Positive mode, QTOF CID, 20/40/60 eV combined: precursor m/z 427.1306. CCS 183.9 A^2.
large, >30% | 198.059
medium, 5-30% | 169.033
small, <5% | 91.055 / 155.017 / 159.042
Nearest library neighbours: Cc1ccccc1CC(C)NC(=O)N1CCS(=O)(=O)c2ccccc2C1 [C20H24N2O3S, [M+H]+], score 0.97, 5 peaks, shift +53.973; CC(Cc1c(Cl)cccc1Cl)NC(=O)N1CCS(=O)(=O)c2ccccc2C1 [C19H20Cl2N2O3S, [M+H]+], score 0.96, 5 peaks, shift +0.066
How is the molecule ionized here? [M+H]+
Anyone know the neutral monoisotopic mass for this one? 426.1225
Chemical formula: C20H21F3N2O3S
Annotated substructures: sulfone; urea; benzene ring; trifluoromethyl
Structure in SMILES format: CC(Cc1ccccc1C(F)(F)F)NC(=O)N1CCS(=O)(=O)c2ccccc2C1
